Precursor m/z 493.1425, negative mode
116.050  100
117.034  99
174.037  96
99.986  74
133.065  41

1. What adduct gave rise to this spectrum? [M-H]-
2. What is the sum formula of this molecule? C26H26N2O6S
3. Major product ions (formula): 117.034 C8H5O-; 116.050 C8H6N-; 99.986 C3H2NOS-
4. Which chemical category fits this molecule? Carboxylic acids and derivatives / Amino acids, peptides, and analogues
5. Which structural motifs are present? carboxylic acid, ester, amide, lactam, thioether, benzene ring
6. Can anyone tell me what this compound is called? Carindacillin
7. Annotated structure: CC1(C)SC2C(NC(=O)C(C(=O)Oc3ccc4c(c3)CCC4)c3ccccc3)C(=O)N2C1C(=O)O
8. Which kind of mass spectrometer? Orbitrap ID-X
9. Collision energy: NCE 60
